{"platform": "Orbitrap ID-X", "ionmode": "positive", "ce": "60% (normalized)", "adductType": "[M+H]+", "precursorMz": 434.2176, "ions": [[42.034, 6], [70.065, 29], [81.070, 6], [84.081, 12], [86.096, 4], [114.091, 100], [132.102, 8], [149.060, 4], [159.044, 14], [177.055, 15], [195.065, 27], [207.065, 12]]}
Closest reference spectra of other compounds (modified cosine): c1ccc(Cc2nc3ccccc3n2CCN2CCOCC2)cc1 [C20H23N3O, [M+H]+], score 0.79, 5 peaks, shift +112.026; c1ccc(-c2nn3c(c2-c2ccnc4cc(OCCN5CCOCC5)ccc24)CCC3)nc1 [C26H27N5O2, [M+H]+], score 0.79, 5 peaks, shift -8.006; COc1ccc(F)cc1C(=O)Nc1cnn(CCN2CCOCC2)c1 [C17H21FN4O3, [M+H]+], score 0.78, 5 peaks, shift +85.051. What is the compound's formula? C23H31NO7. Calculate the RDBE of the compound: 9. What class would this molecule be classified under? Isocoumarans / Isobenzofuranones. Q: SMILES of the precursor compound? Cc1c2c(c(O)c(CC=C(C)CCC(=O)OCCN3CCOCC3)c1OC)C(=O)OC2. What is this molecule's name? mycophenolate mofetil.
